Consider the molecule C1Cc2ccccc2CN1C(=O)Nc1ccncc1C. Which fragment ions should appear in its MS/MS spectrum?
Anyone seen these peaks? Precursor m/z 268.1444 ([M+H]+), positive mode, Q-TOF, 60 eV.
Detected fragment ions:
- >30%: 115.055 [C9H7+]	135.056 [C7H7N2O+]	142.066 [C10H8N+]
- 5-30%: 80.050 [C5H6N+]	89.039 [C7H5+]	91.055 [C7H7+]	107.061 [C6H7N2+]	116.051 [C8H6N+]	119.024 [C6H3N2O+]	134.048 [C7H6N2O+]	140.050 [C10H6N+]
- <5%: 91.030 [C5H3N2+]	92.049 [C6H6N+]	105.070 [C8H9+]	110.060
